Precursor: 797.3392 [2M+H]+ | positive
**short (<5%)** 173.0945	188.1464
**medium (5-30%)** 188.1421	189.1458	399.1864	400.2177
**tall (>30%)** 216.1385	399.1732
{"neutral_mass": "398.1664", "formula": "C22H26N2O3S", "fragments": "216.1385 C14H18NO+, 188.1421 C13H18N+", "groups": "amide; sulfone; tertiary amine; benzene ring; piperidine", "smiles": "CC1(C(=O)Nc2ccc3c(c2)S(=O)(=O)CC3)CCN(Cc2ccccc2)CC1", "instrument": "Bruker timsTOF Pro 2", "collision_energy": "60 eV", "ccs": "271.4"}
